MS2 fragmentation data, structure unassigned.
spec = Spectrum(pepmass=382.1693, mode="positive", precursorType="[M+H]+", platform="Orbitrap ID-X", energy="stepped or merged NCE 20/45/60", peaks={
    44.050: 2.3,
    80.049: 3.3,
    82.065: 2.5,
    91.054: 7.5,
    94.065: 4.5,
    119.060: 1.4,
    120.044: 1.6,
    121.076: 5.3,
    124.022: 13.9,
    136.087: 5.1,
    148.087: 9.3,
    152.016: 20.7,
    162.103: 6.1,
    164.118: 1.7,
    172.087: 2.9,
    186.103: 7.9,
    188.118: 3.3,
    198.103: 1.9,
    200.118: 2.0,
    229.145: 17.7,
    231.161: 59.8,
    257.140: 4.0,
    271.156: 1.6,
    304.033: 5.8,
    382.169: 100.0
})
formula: C20H23N5OS
smiles: c1cc(SCC(=O)N2CC3CN(c4ccc(C5CC5)nn4)CC3C2)ccn1
